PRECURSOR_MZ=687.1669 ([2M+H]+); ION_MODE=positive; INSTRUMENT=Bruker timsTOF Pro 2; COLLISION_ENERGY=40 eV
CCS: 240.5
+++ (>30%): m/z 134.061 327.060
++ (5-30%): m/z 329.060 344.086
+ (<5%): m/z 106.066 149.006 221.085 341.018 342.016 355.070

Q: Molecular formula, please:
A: C17H14FN3O2S
Q: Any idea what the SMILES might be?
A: NC(=O)c1ccc(CSc2nnc(Cc3ccccc3F)o2)cc1
